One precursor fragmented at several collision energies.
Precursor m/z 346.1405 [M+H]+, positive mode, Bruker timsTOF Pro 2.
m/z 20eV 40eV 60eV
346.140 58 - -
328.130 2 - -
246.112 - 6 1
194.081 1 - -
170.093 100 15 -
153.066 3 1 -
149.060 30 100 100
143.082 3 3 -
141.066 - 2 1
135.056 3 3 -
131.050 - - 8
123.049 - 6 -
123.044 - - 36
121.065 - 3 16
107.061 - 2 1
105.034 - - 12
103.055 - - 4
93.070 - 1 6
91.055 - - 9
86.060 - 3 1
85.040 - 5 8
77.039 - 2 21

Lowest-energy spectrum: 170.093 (C7H12N3O2+) on top. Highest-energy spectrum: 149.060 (C9H9O2+) on top.
1. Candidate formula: C17H19N3O5
2. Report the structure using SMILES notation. O=C(Cc1ccc2c(c1)OCCO2)NC1COCC1Oc1cn[nH]c1
